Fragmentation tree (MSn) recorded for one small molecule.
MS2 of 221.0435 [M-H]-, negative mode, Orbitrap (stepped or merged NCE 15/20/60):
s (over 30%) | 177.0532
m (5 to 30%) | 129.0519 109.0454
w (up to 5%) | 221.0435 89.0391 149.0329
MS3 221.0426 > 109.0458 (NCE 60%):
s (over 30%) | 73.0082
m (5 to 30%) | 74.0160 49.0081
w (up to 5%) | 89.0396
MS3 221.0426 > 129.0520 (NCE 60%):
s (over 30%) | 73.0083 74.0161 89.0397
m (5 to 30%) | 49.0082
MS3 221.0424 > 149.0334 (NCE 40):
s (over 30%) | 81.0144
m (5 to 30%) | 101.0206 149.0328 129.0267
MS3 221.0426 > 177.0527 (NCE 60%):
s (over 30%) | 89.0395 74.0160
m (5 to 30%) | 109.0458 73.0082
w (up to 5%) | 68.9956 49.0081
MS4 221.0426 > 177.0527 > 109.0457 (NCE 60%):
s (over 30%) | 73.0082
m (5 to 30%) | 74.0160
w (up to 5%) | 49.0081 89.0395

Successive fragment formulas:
C9H8F3O3- -(C2HFO3)-> C7H7F2-
C9H8F3O3- -(CO2)-> C8H8F3O-
1. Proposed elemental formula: C9H9F3O3
2. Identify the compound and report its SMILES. CC(C)c1occ(C(F)(F)F)c1C(=O)O
